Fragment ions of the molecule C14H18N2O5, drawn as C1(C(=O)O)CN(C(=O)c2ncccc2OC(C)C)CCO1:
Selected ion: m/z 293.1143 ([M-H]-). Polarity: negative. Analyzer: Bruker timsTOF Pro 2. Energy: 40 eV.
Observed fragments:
strong (>30%): 94.0301 119.0254 133.0397 163.0508
medium (5-30%): 87.0099 151.0517
weak (<5%): 120.0453 181.0644
